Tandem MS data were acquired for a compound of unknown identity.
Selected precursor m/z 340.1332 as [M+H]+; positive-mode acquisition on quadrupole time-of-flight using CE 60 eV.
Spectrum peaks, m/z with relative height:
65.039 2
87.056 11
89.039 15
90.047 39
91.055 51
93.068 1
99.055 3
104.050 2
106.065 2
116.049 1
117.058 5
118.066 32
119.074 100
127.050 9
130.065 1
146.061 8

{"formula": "C15H21N3O4S", "smiles": "O=S(=O)(Cc1cccc(NCC(=O)N2CCNC2=O)c1)C(C)C"}
